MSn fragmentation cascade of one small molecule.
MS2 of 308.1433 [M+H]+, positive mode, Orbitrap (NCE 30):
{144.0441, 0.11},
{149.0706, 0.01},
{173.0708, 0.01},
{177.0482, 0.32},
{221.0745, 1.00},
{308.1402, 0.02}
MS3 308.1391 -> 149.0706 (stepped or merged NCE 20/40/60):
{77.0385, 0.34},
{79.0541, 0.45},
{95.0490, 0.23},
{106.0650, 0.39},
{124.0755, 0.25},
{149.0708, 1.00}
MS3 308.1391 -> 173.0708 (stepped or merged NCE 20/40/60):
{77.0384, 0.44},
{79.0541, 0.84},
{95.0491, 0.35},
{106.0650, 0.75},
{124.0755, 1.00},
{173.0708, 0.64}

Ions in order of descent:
C15H22N3O2S+ -(C7H13NOS)-> C8H9N2O+
1. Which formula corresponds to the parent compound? C15H21N3O2S
2. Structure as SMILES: CCCC(=O)NC(=S)Nc1ccccc1N1CCOCC1
